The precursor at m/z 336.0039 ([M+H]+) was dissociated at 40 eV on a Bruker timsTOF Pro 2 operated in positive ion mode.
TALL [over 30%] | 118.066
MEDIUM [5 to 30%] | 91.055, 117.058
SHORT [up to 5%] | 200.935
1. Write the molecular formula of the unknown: C15H11BrFNO2
2. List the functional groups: ester; benzene ring; pyridine; aryl fluoride; aryl bromide
3. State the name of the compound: 5H,6H,7H-cyclopenta[b]pyridin-7-yl 2-bromo-4-fluorobenzoate
4. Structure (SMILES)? O=C(OC1CCc2cccnc21)c1ccc(F)cc1Br
